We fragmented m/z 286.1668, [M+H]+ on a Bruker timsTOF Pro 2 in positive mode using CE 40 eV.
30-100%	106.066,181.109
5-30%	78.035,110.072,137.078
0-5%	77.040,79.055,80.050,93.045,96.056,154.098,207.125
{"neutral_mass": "285.1590", "formula": "C15H19N5O", "rdbe": "9", "smiles": "CC(Nc1cc(N2CCOCC2)ncn1)c1cccnc1"}
